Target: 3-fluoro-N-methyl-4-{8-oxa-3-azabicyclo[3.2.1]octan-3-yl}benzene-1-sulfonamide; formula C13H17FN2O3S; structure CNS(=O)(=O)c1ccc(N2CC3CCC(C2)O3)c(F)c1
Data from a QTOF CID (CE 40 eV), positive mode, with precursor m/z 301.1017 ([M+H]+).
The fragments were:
123.048 = 10
148.056 = 85 C9H7FN+
161.064 = 15
188.089 = 9 C12H11FN+
189.095 = 22
206.098 = 12 C12H13FNO+
207.106 = 8 C12H14FNO+
215.029 = 22 C8H8FN2O2S+
217.045 = 100 C8H10FN2O2S+
231.060 = 8 C9H12FN2O2S+
243.061 = 29 C10H12FN2O2S+
255.061 = 11 C11H12FN2O2S+
283.092 = 12 C13H16FN2O2S+
301.102 = 37 C13H18FN2O3S+
CCS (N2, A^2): 167.6
